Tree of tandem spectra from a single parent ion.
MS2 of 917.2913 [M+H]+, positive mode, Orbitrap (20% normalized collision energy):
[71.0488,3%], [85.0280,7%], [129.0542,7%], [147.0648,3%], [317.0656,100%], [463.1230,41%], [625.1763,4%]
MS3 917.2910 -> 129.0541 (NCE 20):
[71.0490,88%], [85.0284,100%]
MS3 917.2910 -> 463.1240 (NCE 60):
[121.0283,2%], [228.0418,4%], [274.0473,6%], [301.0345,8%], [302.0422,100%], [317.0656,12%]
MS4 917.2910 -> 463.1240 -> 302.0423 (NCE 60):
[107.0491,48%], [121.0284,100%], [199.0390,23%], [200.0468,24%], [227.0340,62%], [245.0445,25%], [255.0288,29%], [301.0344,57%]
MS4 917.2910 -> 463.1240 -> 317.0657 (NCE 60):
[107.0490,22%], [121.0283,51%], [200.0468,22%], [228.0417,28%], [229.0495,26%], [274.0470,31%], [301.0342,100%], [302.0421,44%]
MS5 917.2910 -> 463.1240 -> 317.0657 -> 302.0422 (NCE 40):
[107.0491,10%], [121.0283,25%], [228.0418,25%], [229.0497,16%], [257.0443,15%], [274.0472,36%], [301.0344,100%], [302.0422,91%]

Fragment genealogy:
C40H53O24+ -(C34H44O21)-> C6H9O3+
C40H53O24+ -(C18H30O13)-> C22H23O11+
Which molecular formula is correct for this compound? C40H52O24. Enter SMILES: COc1c(OC2OC(C)C(O)C(O)C2O)cc2oc(-c3ccc(O)cc3)c(OC3OC(COC4OC(C)C(O)C(O)C4O)C(O)C(O)C3OC3OC(C)C(O)C(O)C3O)c(=O)c2c1O.
